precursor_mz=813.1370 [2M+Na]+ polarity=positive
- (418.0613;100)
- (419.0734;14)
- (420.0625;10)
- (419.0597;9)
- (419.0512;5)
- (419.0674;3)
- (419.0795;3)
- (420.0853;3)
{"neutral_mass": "395.0722", "formula": "C15H17N5O4S2", "fragments": "418.0613 C15H17N5NaO4S2+", "instrument": "Bruker timsTOF Pro 2", "collision_energy": "20 eV", "ccs": "258.9"}
